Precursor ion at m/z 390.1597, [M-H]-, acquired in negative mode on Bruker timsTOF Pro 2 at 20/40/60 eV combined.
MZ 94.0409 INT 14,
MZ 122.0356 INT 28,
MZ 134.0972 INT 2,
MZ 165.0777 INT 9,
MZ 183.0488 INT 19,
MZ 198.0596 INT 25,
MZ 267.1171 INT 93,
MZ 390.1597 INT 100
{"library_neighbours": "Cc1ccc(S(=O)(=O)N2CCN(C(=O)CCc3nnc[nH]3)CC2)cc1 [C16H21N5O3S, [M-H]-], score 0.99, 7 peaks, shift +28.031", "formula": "C18H25N5O3S", "fragments": "267.1171 C13H19N2O2S-; 198.0596 C9H12NO2S-; 122.0356 C5H4N3O-", "smiles": "CC(C)c1ccc(S(=O)(=O)N2CCN(C(=O)CCc3nnc[nH]3)CC2)cc1"}
